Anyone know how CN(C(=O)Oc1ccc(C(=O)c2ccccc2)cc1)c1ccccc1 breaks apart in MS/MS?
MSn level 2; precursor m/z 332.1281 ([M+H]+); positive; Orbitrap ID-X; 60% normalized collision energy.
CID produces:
(65.038, 3) (C5H5+);(79.054, 6) (C6H7+);(95.049, 14) (C6H7O+);(106.065, 100) (C7H8N+);(111.044, 4);(134.060, 34) (C8H8NO+)
